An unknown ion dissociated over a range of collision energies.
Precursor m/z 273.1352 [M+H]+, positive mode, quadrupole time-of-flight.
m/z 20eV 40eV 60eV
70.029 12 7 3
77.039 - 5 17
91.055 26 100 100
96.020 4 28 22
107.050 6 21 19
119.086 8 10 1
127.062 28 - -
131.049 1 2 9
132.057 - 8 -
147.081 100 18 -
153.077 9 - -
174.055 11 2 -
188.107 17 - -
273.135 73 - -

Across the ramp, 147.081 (C10H11O+) is the base peak at the low end and 91.055 (C7H7+) at the high end.
Formula: C14H16N4O2
Smiles: CC(C1Cc2ccccc2O1)N(C)C(=O)c1c[nH]nn1
